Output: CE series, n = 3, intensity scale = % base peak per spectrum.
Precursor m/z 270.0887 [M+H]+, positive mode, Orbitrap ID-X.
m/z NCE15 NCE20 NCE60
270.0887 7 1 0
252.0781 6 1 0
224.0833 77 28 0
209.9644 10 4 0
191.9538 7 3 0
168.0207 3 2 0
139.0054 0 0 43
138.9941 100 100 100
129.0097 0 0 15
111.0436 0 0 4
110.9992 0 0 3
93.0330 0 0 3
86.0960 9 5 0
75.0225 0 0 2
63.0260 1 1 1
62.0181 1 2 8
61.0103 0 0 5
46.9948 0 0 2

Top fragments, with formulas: 224.0833 C12H15ClNO+; 139.0054 C9HNO+; 138.9941 C7H4ClO+. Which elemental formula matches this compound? C13H16ClNO3. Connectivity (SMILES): CC(C)CC(NC(=O)c1ccccc1Cl)C(=O)O.
